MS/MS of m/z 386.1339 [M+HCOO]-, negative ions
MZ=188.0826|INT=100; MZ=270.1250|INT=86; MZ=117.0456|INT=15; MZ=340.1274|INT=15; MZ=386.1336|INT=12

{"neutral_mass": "341.1351", "candidate_formulas": "C17H22F2NO2P (+0.2 ppm), C11H24N3O7P (+1.5 ppm), C16H18F3N3O2 (+1.7 ppm); 56 CHNOPSFCl formulas within 10 ppm", "formula": "C16H18F3N3O2", "fragments": "340.1274 C16H17F3N3O2-; 270.1250 C15H16N3O2-; 188.0826 C10H10N3O-; 117.0456 C7H5N2-", "smiles": "CC(C(=O)N1CCC(O)(C(F)(F)F)CC1)n1cnc2ccccc21", "name": "2-(1H-1,3-benzodiazol-1-yl)-1-[4-hydroxy-4-(trifluoromethyl)piperidin-1-yl]propan-1-one", "instrument": "Bruker timsTOF Pro 2", "collision_energy": "stepped 20/40/60 eV", "ccs": "181.9"}
